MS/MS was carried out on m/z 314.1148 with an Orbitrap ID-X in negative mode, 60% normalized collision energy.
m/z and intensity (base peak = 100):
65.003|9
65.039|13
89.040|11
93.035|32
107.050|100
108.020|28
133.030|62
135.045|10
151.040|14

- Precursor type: [M-H]-
- what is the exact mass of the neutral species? 315.1219
- Which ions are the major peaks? 151.040 C8H7O3-, 135.045 C8H7O2-, 133.030 C8H5O2-, 108.020 C4H2N3O-, 107.050 C7H7O-, 93.035 C6H5O-, 89.040 C7H5-, 65.039 C5H5-
- What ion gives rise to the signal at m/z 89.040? C7H5-
- From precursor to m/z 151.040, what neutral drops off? C8H9N3O
- State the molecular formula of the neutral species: C16H17N3O4
- Molecular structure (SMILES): O=C(Cc1ccc2c(c1)OCO2)Nc1cnn(C2CCOC2)c1
